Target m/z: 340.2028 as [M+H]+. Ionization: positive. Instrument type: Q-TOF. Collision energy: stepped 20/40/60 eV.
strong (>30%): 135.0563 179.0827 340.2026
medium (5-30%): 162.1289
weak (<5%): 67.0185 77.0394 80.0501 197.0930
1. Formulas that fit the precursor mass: C20H25N3O2 (+2.5 ppm), C15H31FNO4P (-5.7 ppm), C14H30ClN3O4 (+9.0 ppm); 29 CHNOPSFCl formulas within 10 ppm
2. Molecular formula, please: C20H25N3O2
3. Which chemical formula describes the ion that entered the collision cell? C20H26N3O2+
4. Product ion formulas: 179.0827 C9H11N2O2+; 162.1289 C11H16N+; 135.0563 C7H7N2O+
5. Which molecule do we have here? rac-1-[(5R,7S)-5,7-dimethyl-1H,4H,5H,7H-pyrano[3,4-c]pyrazole-3-carbonyl]-4-phenylpiperidine
6. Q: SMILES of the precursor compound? c1ccc(C2CCN(C(=O)c3n[nH]c4c3CC(C)OC4C)CC2)cc1
